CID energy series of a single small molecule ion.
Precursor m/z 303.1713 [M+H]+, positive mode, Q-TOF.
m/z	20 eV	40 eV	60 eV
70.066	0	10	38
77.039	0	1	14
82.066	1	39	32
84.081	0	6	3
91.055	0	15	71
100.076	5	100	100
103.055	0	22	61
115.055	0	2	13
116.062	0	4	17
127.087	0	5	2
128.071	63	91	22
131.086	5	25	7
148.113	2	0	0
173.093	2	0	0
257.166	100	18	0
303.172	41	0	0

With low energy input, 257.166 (C16H21N2O+) is the prominent product ion; with high energy input, 100.076 (C5H10NO+) is.
Q: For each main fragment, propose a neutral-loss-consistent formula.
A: 257.166 C16H21N2O+; 131.086 C10H11+; 128.071 C6H10NO2+; 116.062 C9H8+; 115.055 C9H7+; 103.055 C8H7+; 100.076 C5H10NO+; 91.055 C7H7+
Q: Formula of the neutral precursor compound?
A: C17H22N2O3
Q: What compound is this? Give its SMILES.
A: O=C(CN1CCCC1C(=O)O)NCC1(c2ccccc2)CC1
